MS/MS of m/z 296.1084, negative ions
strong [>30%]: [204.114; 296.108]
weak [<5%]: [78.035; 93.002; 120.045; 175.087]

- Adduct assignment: [M-H]-
- Candidate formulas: C11H13F2N7O (+2.4 ppm), C13H19N3O3S (+3.2 ppm), C9H19N3O8 (-5.2 ppm), C8H20ClN7OS (+6.1 ppm), C10H23N3O3S2 (-8.1 ppm); 31 CHNOPSFCl formulas within 10 ppm
- Give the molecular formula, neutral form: C13H19N3O3S
- Main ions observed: 204.114 C11H14N3O-; 175.087 C10H11N2O-; 93.002 C2H5O2S-
- Structural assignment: CCS(=O)(=O)N1CCC(NC(=O)c2ccncc2)CC1
- Instrument: Bruker timsTOF Pro 2
- Collision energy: 20 eV
- Collision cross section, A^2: 170.1
